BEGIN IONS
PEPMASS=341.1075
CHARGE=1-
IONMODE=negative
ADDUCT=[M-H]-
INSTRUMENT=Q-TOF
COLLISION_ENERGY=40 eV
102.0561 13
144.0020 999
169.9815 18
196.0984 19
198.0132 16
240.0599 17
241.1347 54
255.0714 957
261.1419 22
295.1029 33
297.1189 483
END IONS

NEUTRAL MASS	342.1146
PRECURSOR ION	C16H19ClFN2O3-
FRAGMENTS	297.1189 C15H19ClFN2O-; 255.0714 C12H13ClFN2O-; 144.0020 C6H4ClFN-
NEUTRAL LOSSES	CO2 (carbon dioxide) to 297.1189
FORMULA	C16H20ClFN2O3
RDBE	7
GROUPS	carboxylic acid; amide; tertiary amine; benzene ring; piperidine; aryl fluoride; aryl chloride
SMILES	CCC(C(=O)O)N1CCC(C(=O)Nc2ccc(F)c(Cl)c2)CC1
